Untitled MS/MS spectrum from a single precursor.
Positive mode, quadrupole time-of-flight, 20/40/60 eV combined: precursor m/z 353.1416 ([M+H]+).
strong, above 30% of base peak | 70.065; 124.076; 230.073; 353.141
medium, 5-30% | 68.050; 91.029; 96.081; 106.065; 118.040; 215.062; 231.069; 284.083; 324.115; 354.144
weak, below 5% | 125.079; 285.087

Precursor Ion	C19H18FN4O2+
Diagnostic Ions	70.065 = pyrrolinium (proline/pyrrolidine immonium)
Formula	C19H17FN4O2
Rdbe	13
Smiles	Fc1ccc(Oc2ccc(-c3noc(C4CC45CCNC5)n3)cn2)cc1
